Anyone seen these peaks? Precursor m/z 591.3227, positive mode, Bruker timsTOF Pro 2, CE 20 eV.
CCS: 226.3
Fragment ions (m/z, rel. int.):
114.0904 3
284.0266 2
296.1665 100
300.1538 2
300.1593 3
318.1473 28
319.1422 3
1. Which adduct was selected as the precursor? [2M+H]+
2. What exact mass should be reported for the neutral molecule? 295.1584
3. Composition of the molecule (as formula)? C16H22FNO3
4. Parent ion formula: C32H45F2N2O6+
5. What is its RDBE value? 6
6. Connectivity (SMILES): CC(CC(=O)N1CCCC(O)(CO)C1)c1ccc(F)cc1
